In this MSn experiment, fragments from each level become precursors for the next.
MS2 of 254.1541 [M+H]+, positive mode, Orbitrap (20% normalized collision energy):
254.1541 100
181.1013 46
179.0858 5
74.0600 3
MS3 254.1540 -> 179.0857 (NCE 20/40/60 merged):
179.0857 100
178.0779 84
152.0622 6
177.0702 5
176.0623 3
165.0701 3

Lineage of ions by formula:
C17H20NO+ -(C3H9NO)-> C14H11+
formula	C17H19NO
smiles	CN1CCOC(c2ccccc2)c2ccccc2C1
name	Nefopam
